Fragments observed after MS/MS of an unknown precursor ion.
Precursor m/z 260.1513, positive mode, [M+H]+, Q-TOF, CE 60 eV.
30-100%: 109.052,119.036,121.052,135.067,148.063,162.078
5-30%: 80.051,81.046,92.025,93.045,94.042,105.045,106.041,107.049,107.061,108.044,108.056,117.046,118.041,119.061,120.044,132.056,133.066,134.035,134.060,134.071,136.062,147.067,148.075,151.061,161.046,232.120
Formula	C13H17N5O
Smiles	c1nc(N2CCOC(C3CCC3)C2)c2cn[nH]c2n1
